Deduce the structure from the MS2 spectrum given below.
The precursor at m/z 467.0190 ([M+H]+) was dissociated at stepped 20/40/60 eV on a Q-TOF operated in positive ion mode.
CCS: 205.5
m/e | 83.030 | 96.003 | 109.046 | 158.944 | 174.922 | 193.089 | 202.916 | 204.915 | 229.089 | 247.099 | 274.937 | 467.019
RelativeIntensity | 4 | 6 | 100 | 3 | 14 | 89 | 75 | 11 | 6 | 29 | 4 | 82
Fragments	247.099 C12H12FN4O+, 202.916 C6H4BrOS+, 109.046 C7H6F+
Formula	C18H16BrFN4O3S
Rdbe	12
Smiles	O=C(CCS(=O)(=O)c1cccc(Br)c1)Nc1ncn(Cc2cccc(F)c2)n1
